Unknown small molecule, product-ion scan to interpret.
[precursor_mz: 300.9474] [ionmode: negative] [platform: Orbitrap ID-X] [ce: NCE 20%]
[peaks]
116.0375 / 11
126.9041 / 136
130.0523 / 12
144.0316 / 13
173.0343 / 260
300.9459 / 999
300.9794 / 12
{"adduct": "[M-H]-", "neutral_losses": "HI (hydrogen iodide) to 173.0343", "formula": "C9H7IN2O2", "smiles": "COC(=O)c1cc2[nH]ncc2cc1I"}
